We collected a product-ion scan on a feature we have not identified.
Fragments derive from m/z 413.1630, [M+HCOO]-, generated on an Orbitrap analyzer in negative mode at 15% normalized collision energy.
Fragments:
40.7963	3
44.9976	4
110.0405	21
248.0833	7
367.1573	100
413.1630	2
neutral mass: 368.1649
precursor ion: C21H22FN4O4-
formula: C20H21FN4O2
rdbe: 12
groups: urea, benzene ring, pyrrolidine, aryl fluoride
smiles: O=C(Nc1ccc(F)cc1)NC1CCN(C(=O)N2CCc3ccccc32)C1
